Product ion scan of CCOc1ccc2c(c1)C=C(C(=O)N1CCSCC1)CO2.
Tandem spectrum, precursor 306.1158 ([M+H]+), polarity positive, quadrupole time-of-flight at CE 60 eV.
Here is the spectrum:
65.0392:6[C5H5+] 77.0394:6[C6H5+] 91.0552:42[C7H7+] 118.0424:6[C8H6O+] 119.0499:15[C8H7O+] 147.0454:100[C9H7O2+] 175.0762:3[C11H11O2+]
Collision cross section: 175.6
